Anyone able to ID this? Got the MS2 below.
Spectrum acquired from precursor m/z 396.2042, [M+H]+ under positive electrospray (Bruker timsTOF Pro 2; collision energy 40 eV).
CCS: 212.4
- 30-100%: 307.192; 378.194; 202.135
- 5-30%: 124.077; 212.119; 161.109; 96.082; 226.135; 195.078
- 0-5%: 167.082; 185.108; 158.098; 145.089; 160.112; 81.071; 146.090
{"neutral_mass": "395.1957", "neutral_losses": "H2O (water) to 378.194", "formula": "C21H25N5O3", "groups": "amide; imide; urea; benzene ring; pyrazole", "smiles": "Cc1cc(C)cc(-n2nc(NC(=O)C3CCC4(CC3)NC(=O)NC4=O)cc2C)c1"}
